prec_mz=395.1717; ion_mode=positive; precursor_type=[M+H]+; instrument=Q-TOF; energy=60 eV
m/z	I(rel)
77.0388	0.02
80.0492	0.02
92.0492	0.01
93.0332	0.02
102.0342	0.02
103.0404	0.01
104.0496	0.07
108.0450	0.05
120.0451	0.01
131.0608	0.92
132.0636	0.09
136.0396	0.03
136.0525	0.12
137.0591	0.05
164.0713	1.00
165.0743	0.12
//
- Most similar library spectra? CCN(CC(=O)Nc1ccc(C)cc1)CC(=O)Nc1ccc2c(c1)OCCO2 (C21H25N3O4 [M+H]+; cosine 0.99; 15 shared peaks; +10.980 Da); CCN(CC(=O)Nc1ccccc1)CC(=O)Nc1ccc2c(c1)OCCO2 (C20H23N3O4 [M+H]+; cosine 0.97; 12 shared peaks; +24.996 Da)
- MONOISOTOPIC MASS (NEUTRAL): 394.1641
- Formulas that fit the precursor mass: C21H22N4O4 (+0.8 ppm), C16H31ClF3O3P (-1.8 ppm), C18H26N4O4S (-7.7 ppm), C17H32ClN2O2PS (+8.5 ppm); 117 CHNOPSFCl formulas within 10 ppm
- Which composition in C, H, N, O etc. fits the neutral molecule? C21H22N4O4
- Which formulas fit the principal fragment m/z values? 164.0713 C9H10NO2+; 136.0525 C6H6N3O+; 131.0608 C8H7N2+; 108.0450 C6H6NO+; 104.0496 C7H6N+
- Which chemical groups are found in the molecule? amide; tertiary amine; nitrile; benzene ring
- Predicted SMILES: N(C(=O)CN(CC)CC(=O)Nc1ccc2c(c1)OCCO2)c1cccc(C#N)c1
- Compound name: N-(3-cyanophenyl)-2-({[(2,3-dihydro-1,4-benzodioxin-6-yl)carbamoyl]methyl}(ethyl)amino)acetamide
